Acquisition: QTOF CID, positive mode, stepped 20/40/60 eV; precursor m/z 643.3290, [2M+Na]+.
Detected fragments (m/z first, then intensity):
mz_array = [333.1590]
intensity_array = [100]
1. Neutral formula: C16H23FN2O3
2. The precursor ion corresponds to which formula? C32H46F2N4NaO6+
3. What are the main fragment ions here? 333.1590 C16H23FN2NaO3+
